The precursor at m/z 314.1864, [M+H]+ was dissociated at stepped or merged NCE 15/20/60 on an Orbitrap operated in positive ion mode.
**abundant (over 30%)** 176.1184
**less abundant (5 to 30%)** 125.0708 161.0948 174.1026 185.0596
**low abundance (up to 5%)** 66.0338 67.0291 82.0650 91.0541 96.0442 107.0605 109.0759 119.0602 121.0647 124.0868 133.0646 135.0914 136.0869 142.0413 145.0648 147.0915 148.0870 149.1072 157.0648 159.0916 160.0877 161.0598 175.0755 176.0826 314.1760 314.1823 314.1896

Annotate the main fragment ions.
176.1184 C10H14N3+; 175.0755 C11H11O2+; 174.1026 C10H12N3+; 161.0948 C9H11N3+
Predicted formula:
C18H23N3O2
Which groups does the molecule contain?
methoxy, aniline nitrogen, benzene ring, pyrrolidine, pyrimidine
Structure, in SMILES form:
COc1ccc(C2CCCN2c2nc(C)cc(C)n2)c(OC)c1
